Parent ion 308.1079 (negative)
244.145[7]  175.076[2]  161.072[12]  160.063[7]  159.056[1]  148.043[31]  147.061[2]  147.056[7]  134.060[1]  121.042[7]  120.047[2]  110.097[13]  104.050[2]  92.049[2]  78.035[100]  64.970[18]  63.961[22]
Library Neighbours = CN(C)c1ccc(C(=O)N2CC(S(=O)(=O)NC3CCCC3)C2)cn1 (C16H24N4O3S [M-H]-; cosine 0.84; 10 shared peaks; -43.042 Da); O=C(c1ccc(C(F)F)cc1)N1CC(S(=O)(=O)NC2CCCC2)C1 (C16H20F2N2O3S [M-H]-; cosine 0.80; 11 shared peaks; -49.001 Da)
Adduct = [M-H]-
Candidate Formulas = C14H16F5NO (-0.1 ppm), C14H19N3O3S (+1.5 ppm), C11H17F2N3O5 (+5.0 ppm), C16H20ClNO3 (+6.5 ppm), C14H19F4NS (-7.3 ppm); 38 CHNOPSFCl formulas within 10 ppm
Formula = C14H19N3O3S
Fragments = 161.072 C9H9N2O-, 160.063 C9H8N2O-, 148.043 C5H10NO2S-, 147.056 C8H7N2O-, 121.042 C6H5N2O-, 78.035 C5H4N-, 64.970 HO2S-, 63.961 O2S-
Smiles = c1ccc(C(=O)N2CC(S(=O)(=O)NC3CCCC3)C2)cn1
Name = N-cyclopentyl-1-(pyridine-3-carbonyl)azetidine-3-sulfonamide
Instrument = Bruker timsTOF Pro 2
Collision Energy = 40 eV
Ccs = 174.9
